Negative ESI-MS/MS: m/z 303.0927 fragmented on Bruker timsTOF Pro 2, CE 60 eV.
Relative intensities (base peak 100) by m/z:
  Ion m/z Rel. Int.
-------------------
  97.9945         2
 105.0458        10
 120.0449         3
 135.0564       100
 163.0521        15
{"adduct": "[M-H]-", "formula": "C14H16N4O2S", "groups": "amide, thiazole, pyrimidine", "smiles": "Cc1nc(C)c(CC(=O)Nc2nc(C3CC3)cs2)c(=O)[nH]1"}
